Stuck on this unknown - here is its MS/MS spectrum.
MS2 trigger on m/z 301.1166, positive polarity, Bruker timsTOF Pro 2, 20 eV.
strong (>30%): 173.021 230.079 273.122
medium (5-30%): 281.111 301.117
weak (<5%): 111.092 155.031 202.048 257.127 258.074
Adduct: [M+H]+
Formula: C14H15F3N2O2
Rdbe: 7
Groups: amide; lactam; benzene ring; aryl fluoride
Smiles: c1(F)c(C(=O)N2CCCNC(=O)C2C)cccc1C(F)F
